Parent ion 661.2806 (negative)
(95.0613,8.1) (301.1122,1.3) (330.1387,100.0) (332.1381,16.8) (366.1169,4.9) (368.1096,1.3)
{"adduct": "[2M-H]-", "formula": "C18H22ClN3O", "fragments": "330.1387 C18H21ClN3O-, 95.0613 C5H7N2-", "smiles": "Cc1cc(CC(=O)NC2(c3ccc(Cl)cc3)CCCCC2)n[nH]1", "name": "N-[1-(4-chlorophenyl)cyclohexyl]-2-(5-methyl-1H-pyrazol-3-yl)acetamide", "instrument": "Bruker timsTOF Pro 2", "collision_energy": "20/40/60 eV combined", "ccs": "253.9"}
